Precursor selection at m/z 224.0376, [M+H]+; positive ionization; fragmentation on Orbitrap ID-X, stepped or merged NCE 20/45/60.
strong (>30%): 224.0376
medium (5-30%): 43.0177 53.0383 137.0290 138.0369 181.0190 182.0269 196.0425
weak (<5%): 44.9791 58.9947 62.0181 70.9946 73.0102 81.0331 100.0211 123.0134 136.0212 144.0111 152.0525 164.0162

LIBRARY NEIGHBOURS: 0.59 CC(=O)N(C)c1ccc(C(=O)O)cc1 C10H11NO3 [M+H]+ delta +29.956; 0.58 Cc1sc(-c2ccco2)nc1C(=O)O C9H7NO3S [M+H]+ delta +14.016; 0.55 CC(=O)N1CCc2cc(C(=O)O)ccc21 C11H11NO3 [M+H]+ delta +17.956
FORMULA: C10H9NO3S
FRAGMENTS: 182.0269 C8H8NO2S+, 138.0369 C7H8NS+, 137.0290 C7H7NS+
SMILES: Cc1ccc(-c2nc(C)c(C(=O)O)s2)o1
NAME: 4-methyl-2-(5-methylfuran-2-yl)-1,3-thiazole-5-carboxylic acid
